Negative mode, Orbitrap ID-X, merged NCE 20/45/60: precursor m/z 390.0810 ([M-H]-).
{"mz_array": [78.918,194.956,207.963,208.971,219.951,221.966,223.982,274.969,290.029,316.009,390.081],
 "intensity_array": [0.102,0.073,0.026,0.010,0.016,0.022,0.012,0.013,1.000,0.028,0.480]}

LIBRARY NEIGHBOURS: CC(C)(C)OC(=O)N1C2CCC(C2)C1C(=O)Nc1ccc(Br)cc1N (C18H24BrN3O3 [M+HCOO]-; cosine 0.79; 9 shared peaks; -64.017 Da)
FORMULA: C18H22BrN3O2
PRECURSOR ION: C18H21BrN3O2-
DIAGNOSTIC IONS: 78.918 = bromide
SMILES: C1CC2CC1C(c1nc3ccc(Br)cc3[nH]1)N2C(=O)OC(C)(C)C
